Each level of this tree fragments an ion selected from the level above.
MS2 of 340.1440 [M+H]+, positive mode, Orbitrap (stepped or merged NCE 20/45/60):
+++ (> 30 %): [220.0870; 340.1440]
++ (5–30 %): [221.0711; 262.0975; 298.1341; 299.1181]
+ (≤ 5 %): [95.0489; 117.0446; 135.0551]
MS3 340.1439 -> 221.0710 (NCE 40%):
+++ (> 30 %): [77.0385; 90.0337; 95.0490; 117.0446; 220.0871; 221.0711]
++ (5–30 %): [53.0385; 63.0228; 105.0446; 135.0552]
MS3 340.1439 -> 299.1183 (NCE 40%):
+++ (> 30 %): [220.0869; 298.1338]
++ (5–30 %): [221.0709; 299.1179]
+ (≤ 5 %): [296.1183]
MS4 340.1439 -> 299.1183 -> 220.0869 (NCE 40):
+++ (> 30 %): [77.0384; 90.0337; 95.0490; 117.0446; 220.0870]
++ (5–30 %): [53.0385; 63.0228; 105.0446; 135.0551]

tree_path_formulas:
C22H18N3O+ -(C2H3N)-> C20H15N2O+
FORMULA	C22H17N3O
SMILES	CC(=O)Nc1ccc2nc(-c3ccccc3)c(-c3ccccc3)nc2c1
